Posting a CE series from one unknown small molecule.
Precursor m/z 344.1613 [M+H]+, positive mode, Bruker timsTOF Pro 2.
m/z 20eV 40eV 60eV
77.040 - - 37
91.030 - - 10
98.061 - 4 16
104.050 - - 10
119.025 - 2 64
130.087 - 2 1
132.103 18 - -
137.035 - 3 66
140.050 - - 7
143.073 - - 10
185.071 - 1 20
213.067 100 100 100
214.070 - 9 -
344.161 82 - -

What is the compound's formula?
C18H21N3O4
Canonical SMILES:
COCC1COCCN1C(=O)Nc1ccnc(Oc2ccccc2)c1
